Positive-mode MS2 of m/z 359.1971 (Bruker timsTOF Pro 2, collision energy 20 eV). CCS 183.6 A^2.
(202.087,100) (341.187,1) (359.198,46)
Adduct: [M+H]+
Formula: C20H26N2O4
Fragments: 202.087 C12H12NO2+
Groups: carboxylic acid; amide; lactam; benzene ring; piperidine
Smiles: C1(CCC(=O)O)CCCN(C(=O)c2ccc(N3CCCCC3=O)cc2)C1
